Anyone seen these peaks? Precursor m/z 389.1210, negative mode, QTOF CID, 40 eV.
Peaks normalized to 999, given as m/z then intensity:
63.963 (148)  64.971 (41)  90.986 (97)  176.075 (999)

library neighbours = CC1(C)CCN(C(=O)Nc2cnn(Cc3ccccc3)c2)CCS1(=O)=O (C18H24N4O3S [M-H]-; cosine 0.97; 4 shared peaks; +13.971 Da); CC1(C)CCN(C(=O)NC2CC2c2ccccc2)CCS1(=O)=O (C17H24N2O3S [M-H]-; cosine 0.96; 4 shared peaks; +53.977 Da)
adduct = [M+HCOO]-
neutral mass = 344.1228
candidate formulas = C15H24N2O3S2 (-0.1 ppm), C23H17FO2 (+4.5 ppm), C15H16F4N4O (-9.4 ppm); 78 CHNOPSFCl formulas within 10 ppm
formula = C15H24N2O3S2
precursor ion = C16H25N2O5S2-
name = 7,7-dimethyl-1,1-dioxo-N-[1-(thiophen-2-yl)propan-2-yl]-1lambda6,4-thiazepane-4-carboxamide
smiles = CC(Cc1cccs1)NC(=O)N1CCC(C)(C)S(=O)(=O)CC1
